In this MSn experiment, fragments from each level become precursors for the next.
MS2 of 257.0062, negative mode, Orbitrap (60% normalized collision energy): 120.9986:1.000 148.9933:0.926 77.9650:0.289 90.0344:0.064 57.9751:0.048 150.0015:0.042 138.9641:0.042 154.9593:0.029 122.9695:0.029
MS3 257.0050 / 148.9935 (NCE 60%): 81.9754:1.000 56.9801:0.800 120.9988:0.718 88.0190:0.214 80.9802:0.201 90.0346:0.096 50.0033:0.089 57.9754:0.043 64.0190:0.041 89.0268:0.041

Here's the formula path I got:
C9H9N2O3S2-, minus C2H6NO2S gives C7H3NOS-
adduct: [M-H]-
formula: C9H10N2O3S2
class: Organoheterocyclic compounds > Benzothiazoles
name: ethoxzolamide
smiles: CCOc1ccc2nc(S(N)(=O)=O)sc2c1
